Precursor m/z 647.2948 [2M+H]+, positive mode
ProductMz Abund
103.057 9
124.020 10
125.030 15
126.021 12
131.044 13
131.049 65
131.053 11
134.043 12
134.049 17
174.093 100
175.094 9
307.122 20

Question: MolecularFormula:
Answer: C19H18FN3O
Question: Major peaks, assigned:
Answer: 131.049 C9H7O+
Question: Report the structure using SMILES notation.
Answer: N#Cc1cc(CN2CCNC(=O)CC2c2ccccc2)ccc1F
Question: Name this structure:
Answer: 2-fluoro-5-[(5-oxo-7-phenyl-1,4-diazepan-1-yl)methyl]benzonitrile
Question: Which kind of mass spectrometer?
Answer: Bruker timsTOF Pro 2
Question: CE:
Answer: 60 eV
Question: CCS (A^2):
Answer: 243.0
